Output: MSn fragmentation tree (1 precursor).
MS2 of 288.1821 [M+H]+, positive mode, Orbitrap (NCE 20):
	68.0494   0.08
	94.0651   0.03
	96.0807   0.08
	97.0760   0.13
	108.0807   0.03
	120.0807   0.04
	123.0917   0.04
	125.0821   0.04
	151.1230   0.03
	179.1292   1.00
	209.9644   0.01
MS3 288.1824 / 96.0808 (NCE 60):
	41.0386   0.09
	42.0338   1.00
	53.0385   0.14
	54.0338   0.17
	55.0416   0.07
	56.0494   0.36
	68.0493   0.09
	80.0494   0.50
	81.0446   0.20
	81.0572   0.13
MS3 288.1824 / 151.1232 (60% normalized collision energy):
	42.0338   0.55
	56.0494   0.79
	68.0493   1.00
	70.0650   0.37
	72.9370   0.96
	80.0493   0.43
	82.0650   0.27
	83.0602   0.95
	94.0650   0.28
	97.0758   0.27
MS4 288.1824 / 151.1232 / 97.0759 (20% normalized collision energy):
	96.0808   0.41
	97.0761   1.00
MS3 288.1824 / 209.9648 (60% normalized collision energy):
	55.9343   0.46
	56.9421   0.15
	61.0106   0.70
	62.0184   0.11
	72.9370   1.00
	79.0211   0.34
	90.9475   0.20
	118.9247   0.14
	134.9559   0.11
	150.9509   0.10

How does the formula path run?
C15H22N5O+, minus C9H12N4O gives C6H10N+
C15H22N5O+, minus C6H7N3O gives C9H15N2+, minus C4H6 gives C5H9N2+
{"formula": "C15H21N5O", "smiles": "n1nn(C)cc1CN1CCC(Oc2ncccc2C)CC1"}
